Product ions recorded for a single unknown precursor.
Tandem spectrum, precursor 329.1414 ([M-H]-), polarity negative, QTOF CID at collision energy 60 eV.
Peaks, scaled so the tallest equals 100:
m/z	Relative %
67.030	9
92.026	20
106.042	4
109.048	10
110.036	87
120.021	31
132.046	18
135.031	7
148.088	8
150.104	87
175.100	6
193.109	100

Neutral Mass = 330.1492
Precursor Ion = C17H18FN4O2-
Fragments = 193.109 C9H13N4O-; 150.104 C8H12N3-; 148.088 C8H10N3-; 120.021 C5H2N3O-; 110.036 C4H4N3O-; 109.048 C7H6F-; 92.026 C4H2N3-; 67.030 C3H3N2-
Formula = C17H19FN4O2
Groups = amide, benzene ring, piperidine, pyrazole, aryl fluoride
Smiles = NC(=O)c1cn[nH]c1C1CCCCN1C(=O)Cc1ccccc1F
